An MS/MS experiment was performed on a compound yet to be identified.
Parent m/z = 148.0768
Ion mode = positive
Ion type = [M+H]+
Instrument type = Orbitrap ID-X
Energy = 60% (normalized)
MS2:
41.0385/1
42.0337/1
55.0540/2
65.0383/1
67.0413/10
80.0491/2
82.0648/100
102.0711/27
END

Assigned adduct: [M+H]+. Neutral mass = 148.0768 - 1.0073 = 147.0695 Da.
If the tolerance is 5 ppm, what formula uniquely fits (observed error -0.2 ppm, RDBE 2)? C6H10FNO2
Fragment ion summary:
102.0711 C5H9FN+, loss of formic acid (or H2O + CO) (CH2O2)
82.0648 C5H8N+, loss of CH3FO2
67.0413 C4H5N+, loss of C2H6FO2
Final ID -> CN1CC(F)CC1C(=O)O | C6H10FNO2
